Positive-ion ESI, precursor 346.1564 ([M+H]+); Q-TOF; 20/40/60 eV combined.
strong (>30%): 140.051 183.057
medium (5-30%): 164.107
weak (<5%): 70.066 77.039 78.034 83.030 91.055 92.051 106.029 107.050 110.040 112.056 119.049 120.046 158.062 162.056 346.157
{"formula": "C18H20FN3O3", "smiles": "C1C(Oc2ccccc2)CCN1C(=O)NCc1nccc(OC)c1F", "name": "(3S)-N-[(3-fluoro-4-methoxypyridin-2-yl)methyl]-3-phenoxypyrrolidine-1-carboxamide"}
